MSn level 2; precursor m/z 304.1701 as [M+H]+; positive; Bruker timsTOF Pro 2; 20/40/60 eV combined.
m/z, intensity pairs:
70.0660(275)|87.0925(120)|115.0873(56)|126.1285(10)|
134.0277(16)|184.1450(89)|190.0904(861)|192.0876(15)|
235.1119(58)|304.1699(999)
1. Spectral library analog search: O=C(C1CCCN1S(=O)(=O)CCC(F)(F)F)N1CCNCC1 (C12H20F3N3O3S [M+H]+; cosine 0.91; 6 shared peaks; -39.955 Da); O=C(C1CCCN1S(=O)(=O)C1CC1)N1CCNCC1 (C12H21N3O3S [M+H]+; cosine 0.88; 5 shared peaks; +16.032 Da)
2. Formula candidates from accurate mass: C10H24ClF2N5O (-3.0 ppm), C13H25N3O3S (+3.8 ppm), C10H21N7O4 (-8.8 ppm), C18H25NOS (-9.4 ppm); 21 CHNOPSFCl formulas within 10 ppm
3. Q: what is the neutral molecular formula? C13H25N3O3S
4. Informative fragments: 70.0660 = pyrrolinium (proline/pyrrolidine immonium)
5. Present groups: amide, secondary amine, sulfonamide, piperazine, pyrrolidine
6. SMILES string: CC(C)CS(=O)(=O)N1CCCC1C(=O)N1CCNCC1
